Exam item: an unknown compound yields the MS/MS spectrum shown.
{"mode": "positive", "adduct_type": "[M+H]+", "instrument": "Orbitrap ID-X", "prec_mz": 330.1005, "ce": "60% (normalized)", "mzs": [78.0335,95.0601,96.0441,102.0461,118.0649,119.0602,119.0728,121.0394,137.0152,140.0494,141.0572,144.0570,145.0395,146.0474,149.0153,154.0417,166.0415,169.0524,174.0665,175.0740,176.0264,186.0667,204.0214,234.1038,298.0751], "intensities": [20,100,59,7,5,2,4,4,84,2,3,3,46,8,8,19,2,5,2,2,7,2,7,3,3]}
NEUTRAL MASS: 329.0931
PRECURSOR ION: C17H17ClN3O2+
FORMULA: C17H16ClN3O2
GROUPS: methoxy, aniline nitrogen, benzene ring, pyridine, pyrimidine, aryl chloride
SMILES: COC(CNc1cc(=O)n2ccccc2n1)c1ccccc1Cl
